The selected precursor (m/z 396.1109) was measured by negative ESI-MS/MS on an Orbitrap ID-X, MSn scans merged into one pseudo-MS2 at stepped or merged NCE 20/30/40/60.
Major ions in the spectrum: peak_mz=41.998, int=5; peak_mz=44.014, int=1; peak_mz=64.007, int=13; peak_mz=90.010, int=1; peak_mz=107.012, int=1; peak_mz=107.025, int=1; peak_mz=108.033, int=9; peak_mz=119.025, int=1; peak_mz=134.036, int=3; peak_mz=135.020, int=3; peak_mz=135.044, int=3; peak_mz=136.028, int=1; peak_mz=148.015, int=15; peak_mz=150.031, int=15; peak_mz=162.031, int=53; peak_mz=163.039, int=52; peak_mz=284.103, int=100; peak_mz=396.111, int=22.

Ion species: [M-H]-
Formulas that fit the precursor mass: C20H17F2N5S (+2.3 ppm), C21H20ClN3O3 (-2.9 ppm), C12H21FN5O7P (+4.8 ppm); 74 CHNOPSFCl formulas within 5 ppm
Predicted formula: C21H20ClN3O3
Can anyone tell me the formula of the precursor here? C21H19ClN3O3-
Note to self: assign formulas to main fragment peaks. 284.103 C15H14N3O3-; 163.039 C7H5N3O2-; 162.031 C7H4N3O2-
Functional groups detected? lactam, methoxy, urea, benzene ring, aryl chloride
2D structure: COc1ccc(CCN2CC3=C(C2=O)C(c2ccccc2Cl)NC(=O)N3)cc1
